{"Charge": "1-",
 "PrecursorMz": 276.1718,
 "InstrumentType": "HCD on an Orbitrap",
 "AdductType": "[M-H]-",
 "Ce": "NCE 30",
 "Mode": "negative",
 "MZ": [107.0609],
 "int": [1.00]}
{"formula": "C15H23N3O2", "precursor_ion": "C15H22N3O2-", "groups": "urea, pyridine", "smiles": "Cc1cc(NC(=O)NC2CC(C)(C)OC2(C)C)ccn1"}
